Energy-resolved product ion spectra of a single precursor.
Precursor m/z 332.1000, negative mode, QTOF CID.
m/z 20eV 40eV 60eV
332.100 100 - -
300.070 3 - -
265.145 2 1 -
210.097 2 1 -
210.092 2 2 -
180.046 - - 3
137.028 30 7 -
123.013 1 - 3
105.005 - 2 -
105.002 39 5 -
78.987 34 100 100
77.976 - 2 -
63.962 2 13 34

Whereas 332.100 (C14H22NO4S2-) is the most intense fragment under gentle conditions, 78.987 (CH3O2S-) prevails under harsh ones.
Q: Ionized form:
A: [M-H]-
Q: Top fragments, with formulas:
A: 137.028 C4H9O3S-; 105.002 C3H5O2S-; 78.987 CH3O2S-; 63.962 O2S-
Q: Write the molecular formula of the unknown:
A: C14H23NO4S2
Q: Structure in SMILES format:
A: COCCS(=O)(=O)CC(=O)NC(c1cccs1)C(C)(C)C
